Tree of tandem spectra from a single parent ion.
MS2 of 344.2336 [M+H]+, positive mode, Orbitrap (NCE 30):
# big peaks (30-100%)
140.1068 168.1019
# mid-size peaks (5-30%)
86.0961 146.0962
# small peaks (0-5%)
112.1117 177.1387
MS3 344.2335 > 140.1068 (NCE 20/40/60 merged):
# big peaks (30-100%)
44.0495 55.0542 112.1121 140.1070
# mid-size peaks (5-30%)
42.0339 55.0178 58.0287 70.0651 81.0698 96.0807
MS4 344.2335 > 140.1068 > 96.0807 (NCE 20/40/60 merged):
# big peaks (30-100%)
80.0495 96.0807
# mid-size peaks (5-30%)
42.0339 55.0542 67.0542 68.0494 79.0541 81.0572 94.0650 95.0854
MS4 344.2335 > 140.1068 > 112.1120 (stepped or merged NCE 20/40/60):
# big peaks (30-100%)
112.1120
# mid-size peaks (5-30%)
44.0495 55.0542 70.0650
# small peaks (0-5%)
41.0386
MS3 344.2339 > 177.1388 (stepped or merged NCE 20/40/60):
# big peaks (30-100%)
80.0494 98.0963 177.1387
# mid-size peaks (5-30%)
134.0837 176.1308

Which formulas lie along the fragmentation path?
C20H30N3O2+ -(C12H16N2O)-> C8H14NO+ -(C2H4O)-> C6H10N+
C20H30N3O2+ -(C12H16N2O)-> C8H14NO+ -(CO)-> C7H14N+
C20H30N3O2+ -(C9H13NO2)-> C11H17N2+
Q: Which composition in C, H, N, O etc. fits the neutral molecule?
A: C20H29N3O2
Q: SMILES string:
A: c1cc(C2CCCCCN2C(=O)CN2CCCCCCC2=O)ccn1
